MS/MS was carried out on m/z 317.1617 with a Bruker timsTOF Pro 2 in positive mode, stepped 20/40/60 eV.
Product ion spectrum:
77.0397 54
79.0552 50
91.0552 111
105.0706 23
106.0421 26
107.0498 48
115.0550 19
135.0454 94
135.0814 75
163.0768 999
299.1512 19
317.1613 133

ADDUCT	[M+H]+
FORMULA	C16H20N4O3
RDBE	9
GROUPS	amide, benzene ring
SMILES	CCOc1cc(C(=O)NC2CCOC2c2ncn[nH]2)ccc1C
NAME	3-ethoxy-4-methyl-N-[(2R,3S)-2-(1H-1,2,4-triazol-5-yl)oxolan-3-yl]benzamide
